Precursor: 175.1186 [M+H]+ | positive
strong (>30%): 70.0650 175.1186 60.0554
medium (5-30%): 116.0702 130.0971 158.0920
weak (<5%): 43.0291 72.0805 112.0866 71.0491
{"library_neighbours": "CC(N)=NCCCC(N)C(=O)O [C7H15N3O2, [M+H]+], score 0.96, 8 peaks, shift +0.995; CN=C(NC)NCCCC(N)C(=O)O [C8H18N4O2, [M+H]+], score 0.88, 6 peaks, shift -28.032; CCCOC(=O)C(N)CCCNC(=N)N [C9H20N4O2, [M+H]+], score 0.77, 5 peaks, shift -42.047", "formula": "C6H14N4O2", "precursor_ion": "C6H15N4O2+", "np_class": "Amino acids and Peptides / Small peptides", "name": "Arginine", "smiles": "NC(N)=NCCCC(N)C(=O)O", "instrument": "Orbitrap ID-X", "collision_energy": "NCE 20/30/60 merged"}
